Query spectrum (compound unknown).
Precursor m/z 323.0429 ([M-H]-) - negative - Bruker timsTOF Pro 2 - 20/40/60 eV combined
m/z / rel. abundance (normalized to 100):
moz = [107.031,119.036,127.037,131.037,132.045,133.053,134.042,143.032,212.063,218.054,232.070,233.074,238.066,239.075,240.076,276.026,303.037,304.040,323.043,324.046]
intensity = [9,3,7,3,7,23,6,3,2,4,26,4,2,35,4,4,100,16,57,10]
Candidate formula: C13H10F2N4O2S
Identify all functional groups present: sulfonamide, benzene ring, pyridine, aryl fluoride
Which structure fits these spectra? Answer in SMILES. Cc1cc(F)c(S(=O)(=O)Nc2ccc3nncn3c2)cc1F
